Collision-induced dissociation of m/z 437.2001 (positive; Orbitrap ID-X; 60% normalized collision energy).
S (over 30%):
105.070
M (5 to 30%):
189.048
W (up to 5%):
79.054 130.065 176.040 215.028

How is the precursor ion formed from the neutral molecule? [M+H]+. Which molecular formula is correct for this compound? C24H28N4O2S. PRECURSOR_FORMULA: C24H29N4O2S+. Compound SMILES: Cc1ccc(CNC(=O)c2ccc(-n3ccnc3SCC(=O)NC(C)(C)C)cc2)cc1.
